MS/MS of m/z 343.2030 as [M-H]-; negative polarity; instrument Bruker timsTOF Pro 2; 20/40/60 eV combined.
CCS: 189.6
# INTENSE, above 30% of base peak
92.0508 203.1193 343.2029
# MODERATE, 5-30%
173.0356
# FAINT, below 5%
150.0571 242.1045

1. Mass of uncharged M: 344.2100
2. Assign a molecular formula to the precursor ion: C20H27N2O3-
3. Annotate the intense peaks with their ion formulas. 203.1193 C12H15N2O-, 173.0356 C9H5N2O2-, 92.0508 C6H6N-
4. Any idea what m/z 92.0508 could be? C6H6N-
5. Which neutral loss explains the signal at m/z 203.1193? C8H12O2
6. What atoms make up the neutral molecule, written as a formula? C20H28N2O3
7. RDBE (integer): 8
8. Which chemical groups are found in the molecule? amide, benzene ring
9. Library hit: 2-[2-(cyclohexyloxy)acetamido]-N-cyclopentylbenzamide
10. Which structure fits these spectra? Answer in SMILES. O=C(COC1CCCCC1)Nc1ccccc1C(=O)NC1CCCC1
